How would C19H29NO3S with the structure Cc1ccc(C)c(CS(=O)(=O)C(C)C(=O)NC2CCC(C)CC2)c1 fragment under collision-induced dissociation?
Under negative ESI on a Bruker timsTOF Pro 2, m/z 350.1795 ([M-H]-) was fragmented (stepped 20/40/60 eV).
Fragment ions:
strong (>30%): 63.963 93.002 231.093 232.101 350.179
medium (5-30%): 168.138 213.082 286.219
CCS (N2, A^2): 185.0
